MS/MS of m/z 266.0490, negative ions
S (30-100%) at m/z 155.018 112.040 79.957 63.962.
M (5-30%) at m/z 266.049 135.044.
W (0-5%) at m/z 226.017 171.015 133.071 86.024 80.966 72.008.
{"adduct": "[M-H]-", "neutral_mass": "267.0565", "candidate_formulas": "C12H13NO4S (-0.9 ppm), C13H6FN5O (+2.4 ppm), C13H14FNS2 (+4.1 ppm), C9H15Cl2N3O2 (+8.0 ppm), C8H9N7O2S (+9.1 ppm); 25 CHNOPSFCl formulas within 10 ppm", "formula": "C12H13NO4S", "smiles": "C#CCN(CC(=O)O)S(=O)(=O)Cc1ccccc1", "instrument": "Bruker timsTOF Pro 2", "collision_energy": "20/40/60 eV combined", "ccs": "157.6"}
